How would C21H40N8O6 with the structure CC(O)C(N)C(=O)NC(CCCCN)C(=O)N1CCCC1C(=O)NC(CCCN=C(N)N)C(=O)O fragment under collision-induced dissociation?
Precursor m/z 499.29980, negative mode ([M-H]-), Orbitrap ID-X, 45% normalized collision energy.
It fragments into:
Large (>30%): 270.15595 [C11H20N5O3-] 228.13418 184.14442 184.10811
Medium (5-30%): 226.16613 173.10340 131.08174 413.25139 [C18H33N6O5-] 181.13373 455.27316 [C19H35N8O5-] 73.04000 210.12366
